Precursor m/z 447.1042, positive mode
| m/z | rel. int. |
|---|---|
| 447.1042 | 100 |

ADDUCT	[M+H]+
FORMULA	C21H22N2O5S2
INSTRUMENT	Orbitrap ID-X
COLLISION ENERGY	NCE 20
